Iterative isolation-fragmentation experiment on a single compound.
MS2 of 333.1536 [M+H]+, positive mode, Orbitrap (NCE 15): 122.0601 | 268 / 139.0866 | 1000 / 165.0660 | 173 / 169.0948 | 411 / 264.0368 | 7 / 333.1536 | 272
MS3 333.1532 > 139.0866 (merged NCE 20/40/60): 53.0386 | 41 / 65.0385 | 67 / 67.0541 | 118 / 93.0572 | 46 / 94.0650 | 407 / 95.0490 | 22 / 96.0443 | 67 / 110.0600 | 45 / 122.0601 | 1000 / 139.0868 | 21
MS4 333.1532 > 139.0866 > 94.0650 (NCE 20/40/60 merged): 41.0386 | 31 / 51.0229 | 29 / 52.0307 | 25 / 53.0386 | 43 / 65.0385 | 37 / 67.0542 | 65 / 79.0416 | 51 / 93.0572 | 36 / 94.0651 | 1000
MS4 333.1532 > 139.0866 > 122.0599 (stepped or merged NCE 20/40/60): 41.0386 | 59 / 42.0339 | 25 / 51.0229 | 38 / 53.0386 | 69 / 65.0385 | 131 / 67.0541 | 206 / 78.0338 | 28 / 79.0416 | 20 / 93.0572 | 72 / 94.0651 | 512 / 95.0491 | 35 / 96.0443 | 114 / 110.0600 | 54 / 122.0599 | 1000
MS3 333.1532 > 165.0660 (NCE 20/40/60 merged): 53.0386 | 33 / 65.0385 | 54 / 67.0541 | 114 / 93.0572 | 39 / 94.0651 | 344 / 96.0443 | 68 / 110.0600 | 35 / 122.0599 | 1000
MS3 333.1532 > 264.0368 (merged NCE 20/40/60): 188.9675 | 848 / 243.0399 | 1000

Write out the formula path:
C14H20F3N4O2+ -(C7H9F3N2O)-> C7H11N2O+ -(CH3NO)-> C6H8N+
C14H20F3N4O2+ -(C7H9F3N2O)-> C7H11N2O+ -(H3N)-> C7H8NO+
C14H20F3N4O2+ -(C6H11F3N2)-> C8H9N2O2+
{"formula": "C14H19F3N4O2", "smiles": "Cc1c[nH]c(=O)c(CNC(=O)NC2CCN(CC(F)(F)F)C2)c1"}
